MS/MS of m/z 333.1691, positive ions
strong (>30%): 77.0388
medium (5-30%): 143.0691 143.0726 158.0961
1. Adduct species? [M+Na]+
2. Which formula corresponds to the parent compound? C18H22N4O
3. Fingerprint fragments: 77.0388 = phenyl
4. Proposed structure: CC(C)(NC(=O)C1C2CCCC21)c1cn(-c2ccccc2)nn1
5. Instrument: Bruker timsTOF Pro 2
6. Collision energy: 60 eV
7. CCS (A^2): 193.5
